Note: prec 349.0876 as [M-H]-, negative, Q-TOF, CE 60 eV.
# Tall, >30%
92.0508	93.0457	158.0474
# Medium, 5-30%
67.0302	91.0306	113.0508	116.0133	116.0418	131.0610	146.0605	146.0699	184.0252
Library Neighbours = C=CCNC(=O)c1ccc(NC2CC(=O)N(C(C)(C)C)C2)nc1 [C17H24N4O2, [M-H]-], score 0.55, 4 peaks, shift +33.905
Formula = C16H16ClFN4O2
Smiles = O=C(Nc1ccc(Cl)c(C(=O)NC2CC2)c1)c1cnn(CCF)c1
